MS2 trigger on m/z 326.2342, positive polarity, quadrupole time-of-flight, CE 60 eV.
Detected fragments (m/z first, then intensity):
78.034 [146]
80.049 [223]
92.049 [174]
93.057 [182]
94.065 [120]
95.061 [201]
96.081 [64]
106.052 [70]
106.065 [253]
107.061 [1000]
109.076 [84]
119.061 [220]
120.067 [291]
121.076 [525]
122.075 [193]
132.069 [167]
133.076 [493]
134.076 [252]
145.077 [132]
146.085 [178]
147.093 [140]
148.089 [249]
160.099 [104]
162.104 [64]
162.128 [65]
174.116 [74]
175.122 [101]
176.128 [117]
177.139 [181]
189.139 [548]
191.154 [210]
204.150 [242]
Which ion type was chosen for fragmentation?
[M+H]+
Neutral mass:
325.2266
Determine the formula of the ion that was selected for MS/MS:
C19H28N5+
Assign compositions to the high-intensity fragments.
189.139 C12H17N2+, 133.076 C8H9N2+, 121.076 C7H9N2+, 120.067 C7H8N2+, 107.061 C6H7N2+
How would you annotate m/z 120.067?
C7H8N2+
Single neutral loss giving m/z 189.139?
C7H11N3
Based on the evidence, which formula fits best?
C19H27N5
Ring/double-bond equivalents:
9
functional_groups:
secondary amine, aniline nitrogen, pyridine
Can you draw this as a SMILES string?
C1CCCCN(c2ccc(CNC(C)c3nccnc3C)cn2)C1
